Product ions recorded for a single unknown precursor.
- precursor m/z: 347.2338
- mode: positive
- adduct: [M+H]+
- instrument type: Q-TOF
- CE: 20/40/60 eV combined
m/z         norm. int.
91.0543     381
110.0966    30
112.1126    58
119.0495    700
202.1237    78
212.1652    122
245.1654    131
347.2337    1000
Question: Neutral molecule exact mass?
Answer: 346.2256
Question: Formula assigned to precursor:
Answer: C20H31N2O3+
Question: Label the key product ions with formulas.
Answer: 245.1654 C15H21N2O+, 119.0495 C8H7O+, 91.0543 C7H7+
Question: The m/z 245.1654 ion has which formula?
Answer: C15H21N2O+
Question: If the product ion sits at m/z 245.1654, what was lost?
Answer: C5H10O2
Question: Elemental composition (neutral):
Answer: C20H30N2O3
Question: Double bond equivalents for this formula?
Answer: 7
Question: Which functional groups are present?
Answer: amide, tertiary amine, benzene ring, piperidine
Question: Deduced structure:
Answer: N1(CCOCC2CCCO2)CCC(NC(=O)c2ccccc2C)CC1
Question: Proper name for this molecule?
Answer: 2-methyl-N-(1-{2-[(oxolan-2-yl)methoxy]ethyl}piperidin-4-yl)benzamide
